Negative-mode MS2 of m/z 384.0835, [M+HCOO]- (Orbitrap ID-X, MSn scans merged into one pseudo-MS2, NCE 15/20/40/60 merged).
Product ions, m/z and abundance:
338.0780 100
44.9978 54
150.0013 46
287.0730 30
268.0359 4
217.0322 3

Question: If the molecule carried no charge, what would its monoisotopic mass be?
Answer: 339.0853
Question: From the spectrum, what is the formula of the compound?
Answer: C15H15F2N3O2S
Question: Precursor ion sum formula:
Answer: C16H16F2N3O4S-
Question: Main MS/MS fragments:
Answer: 338.0780 C15H14F2N3O2S-, 268.0359 C11H8F2N3OS-
Question: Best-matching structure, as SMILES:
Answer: O=C(Nc1ccc(SC(F)F)cc1)c1cc2n(n1)CCCC2O
